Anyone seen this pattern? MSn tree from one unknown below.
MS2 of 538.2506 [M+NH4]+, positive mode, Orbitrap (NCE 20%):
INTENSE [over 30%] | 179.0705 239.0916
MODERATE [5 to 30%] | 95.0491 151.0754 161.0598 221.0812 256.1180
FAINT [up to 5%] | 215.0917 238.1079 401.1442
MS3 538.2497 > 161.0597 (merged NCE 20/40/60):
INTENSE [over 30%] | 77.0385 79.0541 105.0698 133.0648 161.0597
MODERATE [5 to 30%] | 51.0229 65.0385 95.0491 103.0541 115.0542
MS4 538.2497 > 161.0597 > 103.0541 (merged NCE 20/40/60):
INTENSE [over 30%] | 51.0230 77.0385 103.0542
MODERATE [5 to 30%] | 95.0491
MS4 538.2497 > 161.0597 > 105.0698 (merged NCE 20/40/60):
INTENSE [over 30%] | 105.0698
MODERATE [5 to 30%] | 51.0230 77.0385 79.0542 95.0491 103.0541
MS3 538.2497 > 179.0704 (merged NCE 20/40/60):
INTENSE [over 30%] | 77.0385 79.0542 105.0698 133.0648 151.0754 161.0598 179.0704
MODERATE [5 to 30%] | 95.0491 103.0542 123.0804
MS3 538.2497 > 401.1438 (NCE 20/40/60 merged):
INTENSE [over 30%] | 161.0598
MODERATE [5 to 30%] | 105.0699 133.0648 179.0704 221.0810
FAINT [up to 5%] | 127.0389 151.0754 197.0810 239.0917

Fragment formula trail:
C23H40NO13+ -(C13H31NO11)-> C10H9O2+ -(C2H2O2)-> C8H7+
C23H40NO13+ -(C13H31NO11)-> C10H9O2+ -(C2O2)-> C8H9+
C23H40NO13+ -(C13H29NO10)-> C10H11O3+
C23H40NO13+ -(C5H15NO3)-> C18H25O10+
Question: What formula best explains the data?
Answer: C23H36O13
Question: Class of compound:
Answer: Prenol lipids / Terpene glycosides
Question: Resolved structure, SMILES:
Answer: CC(=O)OCC1(O)C(O)CC2C(COC3OC(CO)C(O)C(O)C3O)=COC(OC(=O)CC(C)C)C21
